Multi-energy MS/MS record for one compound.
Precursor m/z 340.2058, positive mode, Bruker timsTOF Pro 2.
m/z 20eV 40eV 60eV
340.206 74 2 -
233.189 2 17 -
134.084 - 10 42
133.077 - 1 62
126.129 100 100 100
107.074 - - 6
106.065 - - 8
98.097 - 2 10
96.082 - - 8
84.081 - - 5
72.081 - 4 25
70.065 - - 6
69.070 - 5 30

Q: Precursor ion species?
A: [M+H]+
Q: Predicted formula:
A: C17H29N3O2S
Q: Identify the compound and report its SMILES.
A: CCCS(=O)(=O)Nc1cccc(NC2CCN(CC)C(C)C2)c1
